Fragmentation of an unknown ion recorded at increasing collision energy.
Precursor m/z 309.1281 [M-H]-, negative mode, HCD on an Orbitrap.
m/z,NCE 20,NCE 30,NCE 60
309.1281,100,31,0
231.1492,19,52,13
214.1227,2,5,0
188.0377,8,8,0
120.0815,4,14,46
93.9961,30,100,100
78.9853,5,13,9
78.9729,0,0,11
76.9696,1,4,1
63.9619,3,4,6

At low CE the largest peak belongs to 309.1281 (C15H21N2O3S-); by high CE, 93.9961 (CH4NO2S-) is largest.
Exercise: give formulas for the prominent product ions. 231.1492 C14H19N2O-, 120.0815 C8H10N-, 93.9961 CH4NO2S-, 78.9853 CH3O2S-, 78.9729 HNO2S-
Suggest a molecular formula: C15H22N2O3S
Structure, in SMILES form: Cc1cc(C)cc(NC(=O)C2CCN(S(C)(=O)=O)CC2)c1
